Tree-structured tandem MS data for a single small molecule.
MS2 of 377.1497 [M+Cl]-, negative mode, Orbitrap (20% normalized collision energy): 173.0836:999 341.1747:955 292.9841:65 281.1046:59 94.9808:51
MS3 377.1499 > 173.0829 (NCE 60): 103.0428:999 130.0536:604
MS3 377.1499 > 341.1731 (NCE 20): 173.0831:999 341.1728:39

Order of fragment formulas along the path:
C17H22ClN6O2- -(C8H13ClN2O2)-> C9H9N4-
C17H22ClN6O2- -(ClH)-> C17H21N6O2-
FORMULA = C17H22N6O2
SMILES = Cc1nc(-c2cccc(NC(=O)NC(C)CN3CCCC3=O)c2)n[nH]1
